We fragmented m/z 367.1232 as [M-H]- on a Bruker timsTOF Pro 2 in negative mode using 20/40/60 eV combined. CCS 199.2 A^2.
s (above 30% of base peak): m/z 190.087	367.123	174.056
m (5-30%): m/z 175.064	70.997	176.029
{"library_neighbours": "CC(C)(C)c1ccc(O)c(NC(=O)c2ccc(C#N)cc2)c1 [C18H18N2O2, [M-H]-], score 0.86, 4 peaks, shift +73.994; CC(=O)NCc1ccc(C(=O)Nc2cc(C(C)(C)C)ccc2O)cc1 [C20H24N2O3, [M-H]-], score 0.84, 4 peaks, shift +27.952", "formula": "C19H20N4O2S", "precursor_ion": "C19H19N4O2S-", "smiles": "Cc1nc(-c2ncccn2)sc1C(=O)Nc1cc(C(C)(C)C)ccc1O"}
